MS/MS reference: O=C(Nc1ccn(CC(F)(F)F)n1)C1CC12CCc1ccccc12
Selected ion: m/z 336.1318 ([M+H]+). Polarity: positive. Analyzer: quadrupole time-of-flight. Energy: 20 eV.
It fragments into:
<peaks>
128.0622=3 <C5H7FN3+>
129.0703=20 <C10H9+>
143.0859=61 <C11H11+>
166.0590=87 <C5H7F3N3+>
171.0809=86 <C12H11O+>
192.0383=8 <C6H5F3N3O+>
208.0702=3 <C7H9F3N3O+>
318.1218=53 <C17H15F3N3+>
336.1323=100 <C17H17F3N3O+>
</peaks>
Collision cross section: 176.0
